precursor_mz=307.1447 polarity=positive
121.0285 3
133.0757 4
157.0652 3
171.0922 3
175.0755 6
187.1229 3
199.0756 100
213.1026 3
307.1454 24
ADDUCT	[M+H]+
FORMULA	C19H18N2O2
FRAGMENTS	199.0756 C13H11O2+; 133.0757 C8H9N2+
GROUPS	ketone; aniline nitrogen; benzene ring
SMILES	Nc1ccccc1NC1=C2C(=O)c3ccccc3OC2CCC1
INSTRUMENT	Orbitrap ID-X
COLLISION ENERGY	NCE 30%
